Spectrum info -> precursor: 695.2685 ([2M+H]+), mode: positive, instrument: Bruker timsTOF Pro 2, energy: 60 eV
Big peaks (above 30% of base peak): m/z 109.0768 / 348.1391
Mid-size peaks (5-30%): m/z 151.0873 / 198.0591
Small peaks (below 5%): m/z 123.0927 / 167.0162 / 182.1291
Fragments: 198.0591 C9H12NO2S+; 182.1291 C9H16N3O+; 151.0873 C8H11N2O+; 109.0768 C6H9N2+
Formula: C17H21N3O3S
Rdbe: 9
Groups: amide, benzene ring, pyrazole
Smiles: Cc1n[nH]c(C)c1CCC(=O)N(C)C1CS(=O)(=O)c2ccccc21
